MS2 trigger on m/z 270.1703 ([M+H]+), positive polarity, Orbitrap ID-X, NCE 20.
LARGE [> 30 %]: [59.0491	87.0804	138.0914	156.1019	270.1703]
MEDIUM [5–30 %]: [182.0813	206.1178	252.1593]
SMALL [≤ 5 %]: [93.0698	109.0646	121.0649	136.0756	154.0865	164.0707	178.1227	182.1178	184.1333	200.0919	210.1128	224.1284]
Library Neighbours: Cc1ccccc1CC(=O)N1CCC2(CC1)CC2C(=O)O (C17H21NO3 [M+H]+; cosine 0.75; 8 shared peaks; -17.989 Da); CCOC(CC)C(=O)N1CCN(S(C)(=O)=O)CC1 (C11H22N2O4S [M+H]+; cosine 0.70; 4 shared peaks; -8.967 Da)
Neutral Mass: 269.1627
Formula: C14H23NO4
Fragments: 206.1178 C12H16NO2+, 156.1019 C8H14NO2+, 138.0914 C8H12NO+, 87.0804 C5H11O+, 59.0491 C3H7O+
Smiles: CCOC(CC)C(=O)N1CCC2(CC1)CC2C(=O)O
